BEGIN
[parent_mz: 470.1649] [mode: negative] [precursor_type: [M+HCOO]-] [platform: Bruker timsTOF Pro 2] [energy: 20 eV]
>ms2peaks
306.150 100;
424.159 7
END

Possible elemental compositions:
C24H27NO4S (+1.5 ppm), C13H27N7O7S (-6.0 ppm), C13H31Cl2F2N7S (-9.4 ppm); 150 CHNOPSFCl formulas within 10 ppm
Composition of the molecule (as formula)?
C24H27NO4S
Q: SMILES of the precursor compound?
c1cc2occ(CC(=O)N(Cc3ccccc3)C3CCS(=O)(=O)C3)c2cc1C(C)C
